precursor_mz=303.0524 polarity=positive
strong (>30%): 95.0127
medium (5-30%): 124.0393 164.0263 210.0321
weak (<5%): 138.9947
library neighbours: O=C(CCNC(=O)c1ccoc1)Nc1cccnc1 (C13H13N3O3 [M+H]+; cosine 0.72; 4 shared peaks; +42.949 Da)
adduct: [M+H]+
candidate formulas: C11H15ClF3O2P (+0.3 ppm), C10H12Cl2N6O (+0.5 ppm), C9H12ClN6O2P (+1.1 ppm), C15H11ClN2O3 (-2.3 ppm), C8H10F4N4O2S (-3.1 ppm); 33 CHNOPSFCl formulas within 5 ppm
formula: C15H11ClN2O3
fragments: 164.0263 C9H7ClN+, 124.0393 C6H6NO2+, 95.0127 C5H3O2+
smiles: O=C(NCc1cc(-c2ccc(Cl)cc2)on1)c1ccco1
instrument: Orbitrap ID-X
collision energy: NCE 30
